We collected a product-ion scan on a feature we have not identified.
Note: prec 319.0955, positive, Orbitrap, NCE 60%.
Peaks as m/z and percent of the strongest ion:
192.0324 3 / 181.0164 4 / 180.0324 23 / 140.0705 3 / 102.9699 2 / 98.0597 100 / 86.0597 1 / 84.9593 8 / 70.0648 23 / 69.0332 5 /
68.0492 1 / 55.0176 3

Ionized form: [M+H]+. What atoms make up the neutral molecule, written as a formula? C15H15ClN4O2. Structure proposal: O=C(CCN1CCCC1=O)Nc1ccc2cc(Cl)cnc2n1. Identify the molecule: N-(6-chloro-1,8-naphthyridin-2-yl)-3-(2-oxopyrrolidin-1-yl)propanamide.
